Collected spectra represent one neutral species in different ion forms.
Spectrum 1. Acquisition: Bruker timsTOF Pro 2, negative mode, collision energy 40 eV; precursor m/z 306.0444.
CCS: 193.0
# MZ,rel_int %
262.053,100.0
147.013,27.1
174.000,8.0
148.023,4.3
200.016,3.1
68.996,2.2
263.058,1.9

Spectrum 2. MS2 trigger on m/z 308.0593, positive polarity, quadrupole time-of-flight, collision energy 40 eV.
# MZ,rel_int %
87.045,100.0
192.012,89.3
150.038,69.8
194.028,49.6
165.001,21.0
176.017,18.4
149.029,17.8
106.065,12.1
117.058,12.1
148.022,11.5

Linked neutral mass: 307.0517 from 306.0444 as [M-H]-, 307.0520 from 308.0593 as [M+H]+
1. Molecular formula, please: C14H13NO5S
2. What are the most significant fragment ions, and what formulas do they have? from the [M-H]- precursor, 262.053 C13H12NO3S-, 148.023 C8H6NS-
3. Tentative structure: C1COCC(C(=O)Nc2ccc3sc(C(=O)O)cc3c2)O1
